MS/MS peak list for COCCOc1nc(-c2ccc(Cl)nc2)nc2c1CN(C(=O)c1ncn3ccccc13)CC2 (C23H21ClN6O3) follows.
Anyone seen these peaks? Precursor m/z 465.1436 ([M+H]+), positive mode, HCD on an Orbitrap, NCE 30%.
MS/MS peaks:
Product m/z	Relative
145.0396	962
162.0662	21
163.0502	999
246.0437	39
